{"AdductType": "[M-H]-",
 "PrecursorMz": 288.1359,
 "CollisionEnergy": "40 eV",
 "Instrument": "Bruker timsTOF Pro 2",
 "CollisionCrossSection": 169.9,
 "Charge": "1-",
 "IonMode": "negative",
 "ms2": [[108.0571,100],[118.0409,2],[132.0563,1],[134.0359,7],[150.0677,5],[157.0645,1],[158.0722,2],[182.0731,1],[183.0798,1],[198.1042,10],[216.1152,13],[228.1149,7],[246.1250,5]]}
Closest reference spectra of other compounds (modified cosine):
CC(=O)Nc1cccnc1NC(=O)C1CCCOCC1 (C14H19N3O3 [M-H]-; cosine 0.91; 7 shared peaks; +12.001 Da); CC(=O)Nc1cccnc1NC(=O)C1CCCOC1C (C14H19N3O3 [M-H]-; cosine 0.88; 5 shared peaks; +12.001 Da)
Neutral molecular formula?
C15H19N3O3
What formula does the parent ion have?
C15H18N3O3-
Note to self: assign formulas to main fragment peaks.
216.1152 C12H14N3O-, 198.1042 C12H12N3-, 108.0571 C5H6N3-
From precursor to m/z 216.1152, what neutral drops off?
C3H4O2
SMILES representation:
CC(=O)Nc1cccnc1NC(=O)C1CCOC1C1CC1
Exam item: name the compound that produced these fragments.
rac-(2R,3S)-2-cyclopropyl-N-(3-acetamidopyridin-2-yl)oxolane-3-carboxamide
